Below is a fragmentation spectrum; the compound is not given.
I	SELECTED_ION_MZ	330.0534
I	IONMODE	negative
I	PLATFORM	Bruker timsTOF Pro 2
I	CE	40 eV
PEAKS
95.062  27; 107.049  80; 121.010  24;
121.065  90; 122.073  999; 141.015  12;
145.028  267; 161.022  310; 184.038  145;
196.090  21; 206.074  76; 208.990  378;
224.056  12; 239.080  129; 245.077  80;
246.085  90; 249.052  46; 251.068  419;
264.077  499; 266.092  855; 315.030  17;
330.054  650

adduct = [M-H]-
formula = C13H12F3N3O2S
name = N-(2-ethylpyrimidin-5-yl)-3-(trifluoromethyl)benzene-1-sulfonamide
smiles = CCc1ncc(NS(=O)(=O)c2cccc(C(F)(F)F)c2)cn1
